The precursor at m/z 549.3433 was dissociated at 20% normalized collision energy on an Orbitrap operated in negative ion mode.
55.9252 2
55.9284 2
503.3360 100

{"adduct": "[M+HCOO]-", "formula": "C30H48O6", "class": "Prenol lipids / Triterpenoids", "groups": "carboxylic acid, alcohol", "smiles": "CC1CCC2(C(=O)O)CCC3(C)C(=CCC4C5(C)C(O)C(O)C(O)C(C)(C)C5CCC43C)C2C1(C)O"}
